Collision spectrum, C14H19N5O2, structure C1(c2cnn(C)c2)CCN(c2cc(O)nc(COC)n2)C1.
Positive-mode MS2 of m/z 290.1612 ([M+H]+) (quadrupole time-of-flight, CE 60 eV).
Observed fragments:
[68.013, 394] / [80.049, 298] = C5H6N+ / [82.029, 360] / [94.065, 423] = C6H8N+ / [95.060, 999] = C5H7N2+ / [119.061, 336] = C7H7N2+ / [121.076, 360] = C7H9N2+ / [133.076, 283] = C8H9N2+
CCS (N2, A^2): 173.4
